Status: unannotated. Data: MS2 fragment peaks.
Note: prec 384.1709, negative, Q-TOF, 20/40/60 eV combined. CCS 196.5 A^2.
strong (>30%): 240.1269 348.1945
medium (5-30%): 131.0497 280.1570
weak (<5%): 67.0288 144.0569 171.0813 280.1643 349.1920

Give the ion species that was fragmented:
[M+Cl]-
State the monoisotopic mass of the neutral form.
349.2015
Precursor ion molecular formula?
C19H23ClN7-
What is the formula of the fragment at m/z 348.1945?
C19H22N7-
Identify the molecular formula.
C19H23N7
Best-matching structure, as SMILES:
Cc1cc(CNc2nc3ccccc3n2CCCn2ccnc2)n(C)n1
